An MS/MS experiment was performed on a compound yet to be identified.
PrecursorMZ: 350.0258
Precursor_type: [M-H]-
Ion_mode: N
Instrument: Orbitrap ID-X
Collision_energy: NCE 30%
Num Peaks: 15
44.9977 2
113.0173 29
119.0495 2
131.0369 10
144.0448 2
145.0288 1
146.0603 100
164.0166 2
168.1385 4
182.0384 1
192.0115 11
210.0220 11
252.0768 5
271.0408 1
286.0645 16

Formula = C14H13N3O4S2
Class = Organoheterocyclic compounds > Benzothiazines
Smiles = O=S1(=O)c2ccccc2C(O)=C(C(=O)Nc2ncc(C)s2)N1C
Name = meloxicam
